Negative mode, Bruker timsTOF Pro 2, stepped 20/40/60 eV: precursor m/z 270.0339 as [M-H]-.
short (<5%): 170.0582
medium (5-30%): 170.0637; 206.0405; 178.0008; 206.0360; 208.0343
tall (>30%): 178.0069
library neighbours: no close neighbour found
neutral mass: 271.0411
formula: C12H11ClFNO3
fragments: 206.0360 C11H9ClNO-, 178.0069 C9H5ClNO-
rdbe: 7
smiles: O=C(O)C1CCCN1C(=O)c1cc(Cl)ccc1F
